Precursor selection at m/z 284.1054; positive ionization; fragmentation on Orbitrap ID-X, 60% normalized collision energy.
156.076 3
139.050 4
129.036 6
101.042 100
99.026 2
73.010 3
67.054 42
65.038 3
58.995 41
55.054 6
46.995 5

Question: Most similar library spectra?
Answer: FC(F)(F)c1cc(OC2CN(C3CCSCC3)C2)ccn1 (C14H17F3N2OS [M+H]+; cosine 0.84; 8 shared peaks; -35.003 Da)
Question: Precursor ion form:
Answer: [M+H]+
Question: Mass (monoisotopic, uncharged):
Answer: 283.0991
Question: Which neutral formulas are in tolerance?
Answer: C13H10FN7 (-0.2 ppm), C12H20ClF2NS (+2.9 ppm), C12H17N3O3S (-3.3 ppm); 13 CHNOPSFCl formulas within 5 ppm
Question: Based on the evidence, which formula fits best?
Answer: C12H17N3O3S
Question: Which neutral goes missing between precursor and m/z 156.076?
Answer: C6H8OS
Question: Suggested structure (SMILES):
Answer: [nH]1nc(C(=O)O)cc1CCNC(=O)C1CCSCC1
